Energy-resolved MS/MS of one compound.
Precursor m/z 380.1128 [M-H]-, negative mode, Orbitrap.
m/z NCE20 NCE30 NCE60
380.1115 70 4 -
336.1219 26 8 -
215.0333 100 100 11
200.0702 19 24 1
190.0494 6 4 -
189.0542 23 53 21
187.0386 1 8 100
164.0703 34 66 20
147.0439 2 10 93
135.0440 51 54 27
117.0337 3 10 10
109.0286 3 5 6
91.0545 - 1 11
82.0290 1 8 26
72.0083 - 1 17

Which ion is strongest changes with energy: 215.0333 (C12H7O4-) at the low end, 187.0386 (C11H7O3-) at the high end.
1. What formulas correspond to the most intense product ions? 336.1219 C20H18NO4-; 215.0333 C12H7O4-; 200.0702 C12H10NO2-; 189.0542 C11H9O3-; 187.0386 C11H7O3-; 164.0703 C9H10NO2-; 147.0439 C9H7O2-; 135.0440 C8H7O2-
2. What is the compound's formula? C21H19NO6
3. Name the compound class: Organic acids and derivatives / Carboxylic acids and derivatives
4. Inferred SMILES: Cc1c(CC(=O)NC(Cc2ccccc2)C(=O)O)c(=O)oc2cc(O)ccc12
5. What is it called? EiM07-28439
